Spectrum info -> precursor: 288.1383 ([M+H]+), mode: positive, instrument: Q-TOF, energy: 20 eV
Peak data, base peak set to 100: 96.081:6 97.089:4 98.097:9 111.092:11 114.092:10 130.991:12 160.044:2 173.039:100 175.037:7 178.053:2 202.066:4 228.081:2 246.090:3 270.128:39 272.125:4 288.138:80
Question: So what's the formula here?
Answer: C12H21N3O3S
Question: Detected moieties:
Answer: alcohol, sulfonamide, pyrrolidine, pyrazole
Question: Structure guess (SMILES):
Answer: CC1CN(S(=O)(=O)c2cnn(C(C)C)c2)CC1CO
